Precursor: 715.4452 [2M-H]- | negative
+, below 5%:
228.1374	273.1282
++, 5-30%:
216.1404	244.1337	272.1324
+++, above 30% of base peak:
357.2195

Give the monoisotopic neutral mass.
358.2256
So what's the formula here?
C21H30N2O3
Double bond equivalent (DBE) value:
8
Candidate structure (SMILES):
O=C(O)CCC1CCCN(C(C(=O)N2CCCCC2)c2ccccc2)C1
Instrument:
Bruker timsTOF Pro 2
CE:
stepped 20/40/60 eV
CCS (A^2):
265.8
